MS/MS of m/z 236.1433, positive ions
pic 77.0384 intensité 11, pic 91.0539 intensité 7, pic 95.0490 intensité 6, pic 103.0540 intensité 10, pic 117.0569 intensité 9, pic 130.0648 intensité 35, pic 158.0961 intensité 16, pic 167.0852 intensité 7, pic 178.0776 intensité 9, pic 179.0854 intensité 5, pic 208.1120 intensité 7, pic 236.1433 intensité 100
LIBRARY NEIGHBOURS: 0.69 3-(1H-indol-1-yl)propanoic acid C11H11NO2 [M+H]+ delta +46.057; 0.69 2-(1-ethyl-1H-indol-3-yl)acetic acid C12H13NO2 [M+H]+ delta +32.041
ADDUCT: [M+H-H2O]+
NEUTRAL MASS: 253.1467
CANDIDATE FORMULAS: C17H19NO (-0.3 ppm), C7H17F2N7O (+1.3 ppm), C9H23N3O3S (+2.3 ppm), C14H20FNO2 (-4.8 ppm), C12H19F4N (+4.8 ppm); 6 CHNOPSFCl formulas within 5 ppm
FORMULA: C17H19NO
FRAGMENTS: 158.0961 C11H12N+; 130.0648 C9H8N+; 77.0384 C6H5+
NEUTRAL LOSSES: C6H6 (benzene) to 158.0961
SMILES: OC(c1ccccc1)(c1ccccc1)C1CCCN1
INSTRUMENT: Orbitrap ID-X, MSn scans merged into one pseudo-MS2
COLLISION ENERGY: merged NCE 20/40/45/60
